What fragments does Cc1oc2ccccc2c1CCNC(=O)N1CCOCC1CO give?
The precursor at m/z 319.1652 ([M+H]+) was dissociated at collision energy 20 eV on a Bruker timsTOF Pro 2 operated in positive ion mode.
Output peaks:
<peaks>
* [100.076]=54
* [118.087]=1000
* [144.066]=93
* [159.081]=185
* [176.108]=28
* [202.087]=76
* [319.166]=54
</peaks>
